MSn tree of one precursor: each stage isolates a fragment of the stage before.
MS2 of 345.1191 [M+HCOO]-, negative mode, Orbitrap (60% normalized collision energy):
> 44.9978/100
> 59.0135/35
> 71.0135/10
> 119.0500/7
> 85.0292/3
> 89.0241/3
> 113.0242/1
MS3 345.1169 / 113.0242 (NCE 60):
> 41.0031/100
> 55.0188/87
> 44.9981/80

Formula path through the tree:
C15H21O9-, minus C10H16O6 gives C5H5O3-
FORMULA	C14H20O7
NAME	Salidroside
SMILES	OCC1OC(OCCc2ccc(O)cc2)C(O)C(O)C1O
